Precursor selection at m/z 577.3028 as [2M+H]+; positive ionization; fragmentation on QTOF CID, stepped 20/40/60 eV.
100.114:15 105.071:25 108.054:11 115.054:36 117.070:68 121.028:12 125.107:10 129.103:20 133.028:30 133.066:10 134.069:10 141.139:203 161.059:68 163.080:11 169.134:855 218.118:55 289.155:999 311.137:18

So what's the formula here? C16H20N2O3
Annotated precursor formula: C32H41N4O6+
Fragment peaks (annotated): 289.155 C16H21N2O3+; 161.059 C10H9O2+; 117.070 C9H9+
Inferred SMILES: CC1C(=O)N(C)CCN1C(=O)c1ccccc1OC1CC1
